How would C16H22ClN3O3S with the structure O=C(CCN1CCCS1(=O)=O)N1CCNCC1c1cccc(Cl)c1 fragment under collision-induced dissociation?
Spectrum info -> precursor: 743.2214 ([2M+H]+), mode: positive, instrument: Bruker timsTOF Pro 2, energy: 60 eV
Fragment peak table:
98.0609 / 21% "C5H8NO+"; 134.0275 / 15% "C4H8NO2S+"; 197.0840 / 14% "C10H14ClN2+"; 219.0806 / 100%; 372.1145 / 52% "C16H23ClN3O3S+"
